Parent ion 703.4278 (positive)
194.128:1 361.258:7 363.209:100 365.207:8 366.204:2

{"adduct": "[2M+Na]+", "formula": "C18H32N2O2S", "instrument": "Bruker timsTOF Pro 2", "collision_energy": "60 eV", "ccs": "269.1"}
